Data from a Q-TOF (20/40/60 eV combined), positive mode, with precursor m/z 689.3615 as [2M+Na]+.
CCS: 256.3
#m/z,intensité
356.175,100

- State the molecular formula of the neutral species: C18H24FN3O2
